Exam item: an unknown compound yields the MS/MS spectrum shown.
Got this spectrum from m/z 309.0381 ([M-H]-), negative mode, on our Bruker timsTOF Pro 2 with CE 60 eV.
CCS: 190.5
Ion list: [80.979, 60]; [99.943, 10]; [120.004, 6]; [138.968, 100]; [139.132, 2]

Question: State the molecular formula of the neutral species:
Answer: C13H14N2O3S2
Question: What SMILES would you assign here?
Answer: O=C(O)CN1CCN(C(=O)c2cc3sccc3s2)CC1
